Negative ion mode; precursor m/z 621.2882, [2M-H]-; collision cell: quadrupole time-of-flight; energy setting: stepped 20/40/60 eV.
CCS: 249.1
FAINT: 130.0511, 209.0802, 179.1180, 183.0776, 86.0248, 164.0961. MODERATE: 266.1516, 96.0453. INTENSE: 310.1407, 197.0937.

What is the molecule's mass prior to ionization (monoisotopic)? 311.1481. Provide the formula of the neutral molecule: C14H21N3O5. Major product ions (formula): 310.1407 C14H20N3O5-, 266.1516 C13H20N3O3-, 130.0511 C5H8NO3-, 96.0453 C5H6NO-. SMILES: CC(C)(C)c1noc(CCC(=O)N2CCOCC2C(=O)O)n1.
